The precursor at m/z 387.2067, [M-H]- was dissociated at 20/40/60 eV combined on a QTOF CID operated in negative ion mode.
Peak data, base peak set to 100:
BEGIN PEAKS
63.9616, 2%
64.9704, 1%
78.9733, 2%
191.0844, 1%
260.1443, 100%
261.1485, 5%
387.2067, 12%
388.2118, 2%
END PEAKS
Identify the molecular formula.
C17H32N4O4S
SMILES:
CN(C1CCCCC1)S(=O)(=O)N1CCN(C(=O)NC2CCOCC2)CC1
